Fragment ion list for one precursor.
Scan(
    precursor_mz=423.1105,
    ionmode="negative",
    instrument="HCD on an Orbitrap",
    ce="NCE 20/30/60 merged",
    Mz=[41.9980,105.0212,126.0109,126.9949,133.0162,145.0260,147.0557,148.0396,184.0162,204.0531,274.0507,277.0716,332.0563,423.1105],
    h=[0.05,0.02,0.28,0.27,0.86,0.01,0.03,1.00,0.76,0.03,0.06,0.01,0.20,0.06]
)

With [M-H]- as the ion type, we get M = 423.1105 + 1.0073 = 424.1178.
Mass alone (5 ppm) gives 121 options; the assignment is C23H21ClN2O4, error -2.8 ppm, RDBE 14.
Going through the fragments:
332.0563 C16H13ClN2O4-, loss of C7H7
184.0162 C8H7ClNO2-, loss of C15H13NO2
148.0396 C8H6NO2-, loss of C15H14ClNO2
147.0557 C8H7N2O-, loss of C15H13ClO3
126.9949 C6H4ClO-, loss of C17H16N2O3
41.9980 CNO-, loss of C22H20ClNO3; cyanate
Putative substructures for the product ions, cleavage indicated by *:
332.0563 *Oc1c(C=NNC(=O)COc2ccc(Cl)cc2)cccc1OC
184.0162 *NC(=O)COc1ccc(Cl)cc1
147.0557 *NN=Cc1cccc(OC)c1*
126.9949 *Oc1ccc(Cl)cc1
Correct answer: COc1cccc(C=NNC(=O)COc2ccc(Cl)cc2)c1OCc1ccccc1 with formula C23H21ClN2O4
